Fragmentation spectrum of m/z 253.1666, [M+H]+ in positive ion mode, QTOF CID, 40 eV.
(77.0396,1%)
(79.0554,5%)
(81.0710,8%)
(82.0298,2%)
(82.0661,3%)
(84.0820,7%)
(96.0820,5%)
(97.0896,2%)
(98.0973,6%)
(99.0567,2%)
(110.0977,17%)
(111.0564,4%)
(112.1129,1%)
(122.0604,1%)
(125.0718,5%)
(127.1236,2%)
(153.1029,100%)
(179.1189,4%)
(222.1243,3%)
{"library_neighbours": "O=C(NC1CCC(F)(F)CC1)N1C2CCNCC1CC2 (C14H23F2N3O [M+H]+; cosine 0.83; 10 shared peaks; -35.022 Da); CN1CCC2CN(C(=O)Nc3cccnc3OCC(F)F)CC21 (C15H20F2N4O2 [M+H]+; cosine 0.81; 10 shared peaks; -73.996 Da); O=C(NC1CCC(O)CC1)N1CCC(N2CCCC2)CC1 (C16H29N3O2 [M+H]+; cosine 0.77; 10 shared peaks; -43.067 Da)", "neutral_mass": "252.1586", "candidate_formulas": "C12H20N4O2 (+2.8 ppm), C10H25N2O3P (-3.8 ppm), C11H24O6 (+8.1 ppm); 6 CHNOPSFCl formulas within 10 ppm", "formula": "C12H20N4O2", "fragments": "153.1029 C8H13N2O+, 110.0977 C7H12N+, 81.0710 C6H9+", "smiles": "CNC(=O)NCC1CCCCN1Cc1ccon1", "name": "3-methyl-1-({1-[(1,2-oxazol-3-yl)methyl]piperidin-2-yl}methyl)urea"}
